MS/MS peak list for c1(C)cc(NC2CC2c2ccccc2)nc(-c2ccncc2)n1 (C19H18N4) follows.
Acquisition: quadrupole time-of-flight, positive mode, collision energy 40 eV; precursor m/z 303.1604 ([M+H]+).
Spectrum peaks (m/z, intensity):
117.070 100; 211.098 84; 115.055 63; 159.079 60; 91.055 38; 303.161 33; 187.098 25; 199.098 20; 186.092 20; 158.073 19; 105.045 15; 185.094 14
